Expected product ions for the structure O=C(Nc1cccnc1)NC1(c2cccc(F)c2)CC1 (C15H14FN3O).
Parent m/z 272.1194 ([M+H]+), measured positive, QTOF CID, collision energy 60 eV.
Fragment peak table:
121.0400|100
95.0608|34
78.0346|29
93.0451|10
68.0503|8
94.0291|6
115.0544|3
66.0344|3
109.0447|2
